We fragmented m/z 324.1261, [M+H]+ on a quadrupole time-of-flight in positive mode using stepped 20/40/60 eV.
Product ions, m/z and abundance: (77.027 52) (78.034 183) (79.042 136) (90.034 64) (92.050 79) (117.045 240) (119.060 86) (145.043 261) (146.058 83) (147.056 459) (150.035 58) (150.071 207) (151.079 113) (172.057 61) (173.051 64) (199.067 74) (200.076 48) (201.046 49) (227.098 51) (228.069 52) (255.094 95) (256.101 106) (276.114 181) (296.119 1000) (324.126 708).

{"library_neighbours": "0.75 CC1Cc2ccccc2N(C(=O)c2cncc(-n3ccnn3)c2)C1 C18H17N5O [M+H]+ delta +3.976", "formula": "C17H14FN5O", "rdbe": "13", "smiles": "O=C(c1cncc(-n2ccnn2)c1)N1CCCc2ccc(F)cc21", "name": "7-fluoro-1-[5-(1H-1,2,3-triazol-1-yl)pyridine-3-carbonyl]-1,2,3,4-tetrahydroquinoline"}
